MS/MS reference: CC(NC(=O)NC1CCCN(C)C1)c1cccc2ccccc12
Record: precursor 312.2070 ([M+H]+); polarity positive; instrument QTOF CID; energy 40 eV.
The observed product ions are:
strong (>30%): 155.0858 [C12H11+] 98.0966 [C6H12N+]
medium (5-30%): 173.0572 154.0776 [C12H10+] 153.0702 [C12H9+] 141.1022 [C7H13N2O+] 126.0916 [C7H12NO+] 115.1231 [C6H15N2+] 70.0652 [C4H8N+]
weak (<5%): 129.0700 [C10H9+]
